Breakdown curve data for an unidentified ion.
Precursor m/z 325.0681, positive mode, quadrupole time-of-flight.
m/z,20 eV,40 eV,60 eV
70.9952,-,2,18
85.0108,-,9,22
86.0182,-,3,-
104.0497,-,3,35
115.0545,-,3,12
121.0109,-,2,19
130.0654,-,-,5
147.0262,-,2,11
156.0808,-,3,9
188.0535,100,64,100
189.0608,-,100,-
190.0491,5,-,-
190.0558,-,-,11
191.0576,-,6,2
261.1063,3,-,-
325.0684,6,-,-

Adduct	[M+H]+
Formula	C14H16N2O3S2
Smiles	CNC(=O)CS(=O)(=O)Cc1sc(-c2ccccc2)nc1C
